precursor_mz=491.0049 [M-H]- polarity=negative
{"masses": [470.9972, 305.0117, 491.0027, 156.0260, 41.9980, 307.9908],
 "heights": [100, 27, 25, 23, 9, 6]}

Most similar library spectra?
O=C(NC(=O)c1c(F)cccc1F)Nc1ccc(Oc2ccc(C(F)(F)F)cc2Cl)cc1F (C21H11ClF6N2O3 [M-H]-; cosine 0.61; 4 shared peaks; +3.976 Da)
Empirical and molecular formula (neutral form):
C17H9ClF8N2O4
What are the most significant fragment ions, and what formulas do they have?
470.9972 C17H7ClF7N2O4-; 305.0117 C9H7ClF5N2O2-; 41.9980 CNO-
Ontology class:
Phenol ethers
Which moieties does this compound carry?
amide; imide; urea; benzene ring; trifluoromethyl; aryl fluoride; aryl chloride
Molecular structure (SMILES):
O=C(NC(=O)c1c(F)cccc1F)Nc1ccc(OC(F)(F)C(F)OC(F)(F)F)c(Cl)c1
Proper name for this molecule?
Novaluron
Instrument:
Orbitrap ID-X
CE:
NCE 15%
